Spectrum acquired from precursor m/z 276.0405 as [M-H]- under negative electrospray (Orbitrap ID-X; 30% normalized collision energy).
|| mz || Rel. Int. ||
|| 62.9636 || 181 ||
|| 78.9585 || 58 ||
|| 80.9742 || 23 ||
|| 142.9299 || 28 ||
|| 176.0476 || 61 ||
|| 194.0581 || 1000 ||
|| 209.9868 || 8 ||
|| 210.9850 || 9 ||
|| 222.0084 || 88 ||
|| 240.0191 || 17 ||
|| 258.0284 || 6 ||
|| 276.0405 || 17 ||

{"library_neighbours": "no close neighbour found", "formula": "C6H17NO7P2", "fragments": "222.0084 C6H10NO4P2-, 194.0581 C6H13NO4P-, 62.9636 O2P-", "diagnostic_ions": "78.9585 = metaphosphate", "smiles": "NCCCCCC(O)(P(=O)(O)O)P(=O)(O)O", "name": "Neridronic acid"}
